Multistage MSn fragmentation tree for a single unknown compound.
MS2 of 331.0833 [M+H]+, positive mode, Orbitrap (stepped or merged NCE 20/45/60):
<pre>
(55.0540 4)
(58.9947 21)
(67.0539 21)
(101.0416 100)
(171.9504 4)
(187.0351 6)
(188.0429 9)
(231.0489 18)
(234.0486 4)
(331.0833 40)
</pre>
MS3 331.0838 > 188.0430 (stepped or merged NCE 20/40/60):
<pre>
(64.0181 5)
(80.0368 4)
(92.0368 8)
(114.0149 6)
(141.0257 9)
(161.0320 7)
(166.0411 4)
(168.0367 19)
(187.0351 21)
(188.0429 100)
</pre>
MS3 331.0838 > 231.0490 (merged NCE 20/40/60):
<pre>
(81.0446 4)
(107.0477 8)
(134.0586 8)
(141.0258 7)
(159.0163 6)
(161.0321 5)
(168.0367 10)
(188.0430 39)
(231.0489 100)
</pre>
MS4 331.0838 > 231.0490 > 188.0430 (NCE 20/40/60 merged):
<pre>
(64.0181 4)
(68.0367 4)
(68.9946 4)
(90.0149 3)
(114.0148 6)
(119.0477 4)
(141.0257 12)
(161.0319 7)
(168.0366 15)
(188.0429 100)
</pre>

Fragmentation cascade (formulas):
C13H14F3N4OS+ -(C6H9NOS)-> C7H5F3N3+
C13H14F3N4OS+ -(C5H8S)-> C8H6F3N4O+ -(CHNO)-> C7H5F3N3+
Provide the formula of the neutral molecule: C13H13F3N4OS
Canonical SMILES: O=C(NC1CCCSC1)c1nc(C(F)(F)F)n2ccncc12
